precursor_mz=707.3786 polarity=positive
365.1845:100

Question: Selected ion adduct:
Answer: [2M+Na]+
Question: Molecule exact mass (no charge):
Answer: 342.1943
Question: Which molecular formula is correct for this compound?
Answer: C20H26N2O3
Question: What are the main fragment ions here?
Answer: 365.1845 C20H26N2NaO3+
Question: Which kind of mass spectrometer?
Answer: Bruker timsTOF Pro 2
Question: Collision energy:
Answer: 40 eV
Question: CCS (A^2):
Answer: 261.3
